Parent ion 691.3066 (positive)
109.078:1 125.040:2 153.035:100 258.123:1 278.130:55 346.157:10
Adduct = [2M+H]+
Formula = C18H20FN3O3
Precursor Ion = C36H41F2N6O6+
Fragments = 278.130 C14H17FN3O2+
Smiles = COc1cccc(C(=O)N2CCCC(c3noc(C4CC4)n3)C2)c1F
Instrument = Bruker timsTOF Pro 2
Collision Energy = 60 eV
Ccs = 259.6
